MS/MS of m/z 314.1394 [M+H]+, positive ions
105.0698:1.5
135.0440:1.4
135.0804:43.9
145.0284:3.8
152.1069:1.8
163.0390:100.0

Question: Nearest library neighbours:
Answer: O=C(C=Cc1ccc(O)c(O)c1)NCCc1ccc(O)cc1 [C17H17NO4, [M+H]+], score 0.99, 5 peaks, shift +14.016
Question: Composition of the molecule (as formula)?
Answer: C18H19NO4
Question: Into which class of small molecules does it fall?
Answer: Benzenoids / Phenols
Question: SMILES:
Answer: COc1ccc(CCNC(=O)C=Cc2ccc(O)c(O)c2)cc1
Question: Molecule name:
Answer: N-Caffeoyl O-methyltyramine
Question: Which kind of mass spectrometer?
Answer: Orbitrap ID-X
Question: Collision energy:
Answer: NCE 30%
